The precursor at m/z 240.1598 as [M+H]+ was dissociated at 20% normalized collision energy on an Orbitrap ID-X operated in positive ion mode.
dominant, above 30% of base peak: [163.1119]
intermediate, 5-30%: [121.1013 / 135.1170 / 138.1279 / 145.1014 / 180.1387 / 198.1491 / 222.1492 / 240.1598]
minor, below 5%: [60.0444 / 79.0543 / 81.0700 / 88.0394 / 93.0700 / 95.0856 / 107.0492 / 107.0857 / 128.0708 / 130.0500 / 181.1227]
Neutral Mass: 239.1521
Formula: C13H21NO3
Fragments: 180.1387 C11H18NO+; 163.1119 C11H15O+; 138.1279 C9H16N+
Rdbe: 4
Class: Organic acids and derivatives > Carboxylic acids and derivatives > Amino acids, peptides, and analogues
Smiles: CCCC=CC=CCC(CC(=O)O)NC(C)=O
Name: (5E,7E)-3-acetamidoundeca-5,7-dienoic acid
